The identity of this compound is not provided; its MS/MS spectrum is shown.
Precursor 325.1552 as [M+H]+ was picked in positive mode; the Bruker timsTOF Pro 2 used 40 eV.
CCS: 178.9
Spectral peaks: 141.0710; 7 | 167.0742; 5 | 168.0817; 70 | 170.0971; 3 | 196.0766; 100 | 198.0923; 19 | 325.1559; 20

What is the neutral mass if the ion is [M+H]+? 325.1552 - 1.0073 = 324.1479 Da.
42 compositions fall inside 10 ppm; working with C19H20N2O3 (+1.6 ppm; RDBE 11).
Peak-by-peak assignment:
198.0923 C13H12NO+, loss of C6H9NO2
196.0766 C13H10NO+, loss of C6H11NO2
170.0971 C12H12N+, loss of C7H9NO3
168.0817 C12H10N+, loss of C7H11NO3
167.0742 C12H9N+, loss of C7H12NO3
Confirmed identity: 1-(2-methyl-6-phenylpyridine-3-carbonyl)piperidine-3-carboxylic acid, C19H20N2O3, Cc1nc(-c2ccccc2)ccc1C(=O)N1CCCC(C(=O)O)C1
Closely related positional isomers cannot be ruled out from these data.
